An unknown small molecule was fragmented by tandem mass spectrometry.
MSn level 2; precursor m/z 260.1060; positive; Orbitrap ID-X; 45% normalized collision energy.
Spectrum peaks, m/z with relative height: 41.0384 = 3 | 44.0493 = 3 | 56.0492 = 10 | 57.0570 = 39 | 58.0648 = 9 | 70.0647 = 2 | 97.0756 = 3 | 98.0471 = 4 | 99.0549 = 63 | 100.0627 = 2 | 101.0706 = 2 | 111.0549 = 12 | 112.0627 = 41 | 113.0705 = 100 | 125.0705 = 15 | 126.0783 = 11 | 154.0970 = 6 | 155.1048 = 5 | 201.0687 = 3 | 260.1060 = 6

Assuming [M+H]+, what neutral mass results? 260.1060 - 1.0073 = 259.0987 Da.
12 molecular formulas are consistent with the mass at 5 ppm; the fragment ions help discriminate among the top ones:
C10H17N3O3S -1.3 ppm, 100%
C11H10FN7 +2.1 ppm, 21%
C8H11F2N7O -2.3 ppm, 100%
C7H15F2N3O5 +2.9 ppm, 21%
C18H13NO -3.8 ppm, 21%
C10H17N3O3S and C8H11F2N7O explain the fragments about equally well. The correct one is C10H17N3O3S (-1.3 ppm, RDBE 4).
Interpreting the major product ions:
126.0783 C6H10N2O+, loss of C4H8NO2S
125.0705 C6H9N2O+, loss of C4H9NO2S
113.0705 C5H9N2O+, loss of C5H9NO2S
112.0627 C5H8N2O+, loss of C5H10NO2S
111.0549 C5H7N2O+, loss of C5H11NO2S
99.0549 C4H7N2O+, loss of C6H11NO2S
58.0648 C3H8N+, loss of C7H10N2O3S
57.0570 C3H7N+, loss of C7H11N2O3S
56.0492 C3H6N+, loss of C7H12N2O3S
Fragment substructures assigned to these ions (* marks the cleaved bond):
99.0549 *C1CN(C)C(=O)N1*
In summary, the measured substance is C1(=O)N(C)CC2CN(S(=O)(=O)C3CC3)CCN12, of composition C10H17N3O3S.
